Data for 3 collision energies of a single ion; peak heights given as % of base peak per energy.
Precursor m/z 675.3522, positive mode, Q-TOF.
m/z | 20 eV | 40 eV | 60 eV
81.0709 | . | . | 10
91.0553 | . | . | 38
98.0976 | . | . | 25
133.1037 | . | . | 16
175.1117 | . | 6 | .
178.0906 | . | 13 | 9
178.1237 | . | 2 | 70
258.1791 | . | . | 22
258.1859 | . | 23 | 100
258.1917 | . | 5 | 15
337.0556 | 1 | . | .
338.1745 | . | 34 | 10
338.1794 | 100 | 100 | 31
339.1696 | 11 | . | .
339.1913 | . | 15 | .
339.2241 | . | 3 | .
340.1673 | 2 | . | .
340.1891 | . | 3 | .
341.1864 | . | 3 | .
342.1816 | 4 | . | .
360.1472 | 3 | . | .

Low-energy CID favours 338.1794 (C18H28NO3S+), whereas high-energy CID favours 258.1859 (C17H24NO+).
adduct	[2M+H]+
fragments	338.1794 C18H28NO3S+, 258.1859 C17H24NO+, 178.1237 C11H16NO+, 178.0906 C7H16NO2S+, 98.0976 C6H12N+, 91.0553 C7H7+, 81.0709 C6H9+
formula	C18H27NO3S
smiles	O=S(C)(=O)C1CCCC(NC(=O)C(CCC)c2ccccc2)C1
